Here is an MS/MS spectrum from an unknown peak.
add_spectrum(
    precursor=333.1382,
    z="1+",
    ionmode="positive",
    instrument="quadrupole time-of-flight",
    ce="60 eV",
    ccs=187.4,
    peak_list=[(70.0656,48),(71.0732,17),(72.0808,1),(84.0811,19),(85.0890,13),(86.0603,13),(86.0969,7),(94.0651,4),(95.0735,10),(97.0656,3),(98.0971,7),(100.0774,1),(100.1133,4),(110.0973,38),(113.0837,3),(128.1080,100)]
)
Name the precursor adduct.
[M+H]+
Determine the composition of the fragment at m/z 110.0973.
C7H12N+
Top-ranked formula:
C16H20N4O2S
What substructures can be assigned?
amide, tertiary amine, benzene ring, morpholine
Canonical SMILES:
CC1CN(Cc2nnc(C(=O)Nc3ccccc3)s2)CC(C)O1
